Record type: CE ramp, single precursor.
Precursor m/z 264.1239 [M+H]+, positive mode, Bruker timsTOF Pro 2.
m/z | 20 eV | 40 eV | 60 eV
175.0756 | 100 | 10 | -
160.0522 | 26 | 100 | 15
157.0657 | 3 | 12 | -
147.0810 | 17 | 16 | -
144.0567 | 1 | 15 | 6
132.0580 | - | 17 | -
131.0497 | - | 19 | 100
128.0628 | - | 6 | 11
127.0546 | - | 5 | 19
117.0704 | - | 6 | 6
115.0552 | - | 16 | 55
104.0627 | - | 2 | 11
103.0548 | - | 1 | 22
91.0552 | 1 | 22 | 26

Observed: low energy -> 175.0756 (C11H11O2+) base peak; high energy -> 131.0497 (C9H7O+) base peak.
- Molecular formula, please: C14H17NO4
- Propose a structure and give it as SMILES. COc1ccccc1C1CC1C(=O)NC(C)C(=O)O
